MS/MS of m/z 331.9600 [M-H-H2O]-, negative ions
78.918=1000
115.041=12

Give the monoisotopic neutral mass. 350.9776
Provide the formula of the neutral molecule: C11H14BrNO5S
Elemental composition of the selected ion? C11H11BrNO4S-
Identify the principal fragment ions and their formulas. 78.918 Br-
Connectivity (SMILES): Cc1cc(Br)cc(S(=O)(=O)NC(CCO)C(=O)O)c1
Compound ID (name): 2-(3-bromo-5-methylbenzenesulfonamido)-4-hydroxybutanoic acid
MS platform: Bruker timsTOF Pro 2
Which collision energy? 60 eV
CCS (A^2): 174.3
